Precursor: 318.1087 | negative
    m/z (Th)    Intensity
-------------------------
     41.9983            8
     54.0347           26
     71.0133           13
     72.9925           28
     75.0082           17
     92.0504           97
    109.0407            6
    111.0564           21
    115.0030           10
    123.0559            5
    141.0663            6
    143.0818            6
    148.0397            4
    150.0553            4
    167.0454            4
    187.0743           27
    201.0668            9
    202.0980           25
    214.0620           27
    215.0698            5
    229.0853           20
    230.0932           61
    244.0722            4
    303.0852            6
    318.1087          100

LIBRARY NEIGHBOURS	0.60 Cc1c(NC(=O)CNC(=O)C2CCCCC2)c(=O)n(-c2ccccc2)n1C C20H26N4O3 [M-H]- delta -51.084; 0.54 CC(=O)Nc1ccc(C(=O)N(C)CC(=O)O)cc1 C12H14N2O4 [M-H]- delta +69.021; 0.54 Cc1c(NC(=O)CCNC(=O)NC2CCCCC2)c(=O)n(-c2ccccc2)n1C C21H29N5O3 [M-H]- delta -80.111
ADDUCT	[M-H]-
FORMULA	C15H17N3O5
FRAGMENTS	230.0932 C12H12N3O2-, 214.0620 C11H8N3O2-, 72.9925 C2HO3-
SMILES	Cc1c(NC(=O)COCC(=O)O)c(=O)n(-c2ccccc2)n1C
INSTRUMENT	Orbitrap ID-X, MSn scans merged into one pseudo-MS2
COLLISION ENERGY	stepped or merged NCE 20/30/40/60
